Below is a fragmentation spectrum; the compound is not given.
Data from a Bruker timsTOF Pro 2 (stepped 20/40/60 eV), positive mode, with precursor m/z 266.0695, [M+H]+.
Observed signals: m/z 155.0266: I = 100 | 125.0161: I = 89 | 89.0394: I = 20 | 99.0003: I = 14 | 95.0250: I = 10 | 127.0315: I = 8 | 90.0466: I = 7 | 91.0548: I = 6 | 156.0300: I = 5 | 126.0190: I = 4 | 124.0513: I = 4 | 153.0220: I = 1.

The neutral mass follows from [M+H]+ as 266.0695 - 1.0073 = 265.0622 Da.
Accurate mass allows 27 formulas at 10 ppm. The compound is C12H12ClN3O2 (+1.6 ppm, 8 rings plus double bonds).
Given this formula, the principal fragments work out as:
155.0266 C8H8ClO+, loss of C4H5N3O
127.0315 C7H8Cl+, loss of C5H5N3O2
125.0161 C7H6Cl+, loss of C5H7N3O2; chlorobenzyl
124.0513 C5H6N3O+, loss of C7H7ClO
99.0003 C5H4Cl+, loss of C7H9N3O2
91.0548 C7H7+, loss of C5H6ClN3O2; benzyl/tropylium
89.0394 C7H5+, loss of C5H8ClN3O2
Output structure COc1cccc(Cl)c1CNC(=O)c1cc[nH]n1, formula C12H12ClN3O2.
